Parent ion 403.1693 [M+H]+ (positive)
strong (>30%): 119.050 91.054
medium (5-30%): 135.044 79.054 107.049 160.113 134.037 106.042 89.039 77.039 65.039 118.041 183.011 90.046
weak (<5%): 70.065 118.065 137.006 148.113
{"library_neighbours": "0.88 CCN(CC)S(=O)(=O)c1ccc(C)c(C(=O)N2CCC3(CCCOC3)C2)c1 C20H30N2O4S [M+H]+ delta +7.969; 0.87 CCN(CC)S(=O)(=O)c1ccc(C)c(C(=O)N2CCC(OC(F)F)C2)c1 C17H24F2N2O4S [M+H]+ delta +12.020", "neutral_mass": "402.1613", "formula": "C21H26N2O4S", "diagnostic_ions": "77.039 = phenyl", "rdbe": "10", "groups": "amide; sulfonamide; benzene ring; pyrrolidine", "smiles": "N(C(=O)c1cc(S(=O)(=O)N2CCCC2)ccc1C)c1ccccc1OCCC", "instrument": "Bruker timsTOF Pro 2", "collision_energy": "60 eV", "ccs": "201.8"}
